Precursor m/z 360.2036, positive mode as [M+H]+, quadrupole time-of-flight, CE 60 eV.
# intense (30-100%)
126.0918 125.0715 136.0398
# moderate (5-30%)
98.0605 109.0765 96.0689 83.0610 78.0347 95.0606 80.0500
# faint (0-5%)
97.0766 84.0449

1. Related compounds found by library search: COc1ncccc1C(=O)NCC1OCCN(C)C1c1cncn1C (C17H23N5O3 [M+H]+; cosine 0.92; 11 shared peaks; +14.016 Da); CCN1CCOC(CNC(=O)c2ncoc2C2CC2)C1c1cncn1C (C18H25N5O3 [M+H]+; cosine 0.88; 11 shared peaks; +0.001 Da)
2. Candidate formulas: C18H25N5O3 (+1.6 ppm), C14H29F3N3O2P (+3.8 ppm), C18H25F4N3 (-5.9 ppm), C23H25N3O (-9.6 ppm), C10H26FN7O6 (+9.6 ppm); 40 CHNOPSFCl formulas within 10 ppm
3. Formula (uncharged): C18H25N5O3
4. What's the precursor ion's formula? C18H26N5O3+
5. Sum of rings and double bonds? 9
6. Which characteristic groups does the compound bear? amide, methoxy, tertiary amine, pyridine, morpholine, imidazole
7. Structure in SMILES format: CCN1CCOC(CNC(=O)c2cccnc2OC)C1c1cncn1C
